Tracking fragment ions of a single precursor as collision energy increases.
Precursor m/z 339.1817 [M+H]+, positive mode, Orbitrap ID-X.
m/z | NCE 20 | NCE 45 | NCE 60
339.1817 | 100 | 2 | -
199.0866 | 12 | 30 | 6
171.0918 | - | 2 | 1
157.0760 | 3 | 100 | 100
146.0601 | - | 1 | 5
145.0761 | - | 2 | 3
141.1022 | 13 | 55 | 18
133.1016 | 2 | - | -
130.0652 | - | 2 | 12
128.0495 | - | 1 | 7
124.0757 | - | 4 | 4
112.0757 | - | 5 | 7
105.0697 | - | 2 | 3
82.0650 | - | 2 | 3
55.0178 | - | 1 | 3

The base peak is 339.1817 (C19H23N4O2+) when the collision energy is low and 157.0760 (C10H9N2+) when it is high.
{"formula": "C19H22N4O2", "smiles": "O=C1CC2(CCN(C(=O)CCc3cnn(-c4ccccc4)c3)C2)CN1"}
